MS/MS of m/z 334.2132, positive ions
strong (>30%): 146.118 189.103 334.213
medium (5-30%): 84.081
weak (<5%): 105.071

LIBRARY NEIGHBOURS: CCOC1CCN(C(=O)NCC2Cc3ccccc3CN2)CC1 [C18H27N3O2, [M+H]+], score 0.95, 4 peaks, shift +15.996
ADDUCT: [M+H]+
NEUTRAL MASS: 333.2052
CANDIDATE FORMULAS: C18H27N3O3 (+2.0 ppm), C16H24FN7 (-5.4 ppm), C13H27F4N3O2 (+6.0 ppm), C11H24FN9O2 (+6.7 ppm); 17 CHNOPSFCl formulas within 10 ppm
FORMULA: C18H27N3O3
FRAGMENTS: 189.103 C11H13N2O+, 146.118 C7H16NO2+, 84.081 C5H10N+
DIAGNOSTIC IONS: 84.081 = tetrahydropyridinium (piperidine type)
SMILES: O=C(NCC1Cc2ccccc2CN1)N1CCC(OCCO)CC1
INSTRUMENT: Bruker timsTOF Pro 2
COLLISION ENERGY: 20 eV
CCS: 176.2
